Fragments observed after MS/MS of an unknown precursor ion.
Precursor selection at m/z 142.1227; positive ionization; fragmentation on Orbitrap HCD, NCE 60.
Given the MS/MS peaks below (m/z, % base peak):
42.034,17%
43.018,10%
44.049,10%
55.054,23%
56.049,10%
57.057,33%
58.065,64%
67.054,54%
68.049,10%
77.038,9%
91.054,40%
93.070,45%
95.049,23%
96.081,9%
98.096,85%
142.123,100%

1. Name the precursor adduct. [M+H]+
2. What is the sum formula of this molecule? C8H15NO
3. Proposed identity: Tropine
4. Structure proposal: C1(O)CC2CCC(C1)N2C
